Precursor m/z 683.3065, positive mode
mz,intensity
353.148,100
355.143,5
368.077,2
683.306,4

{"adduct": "[2M+Na]+", "formula": "C18H22N2O4", "precursor_ion": "C36H44N4NaO8+", "rdbe": "9", "instrument": "Bruker timsTOF Pro 2", "collision_energy": "stepped 20/40/60 eV", "ccs": "251.4"}
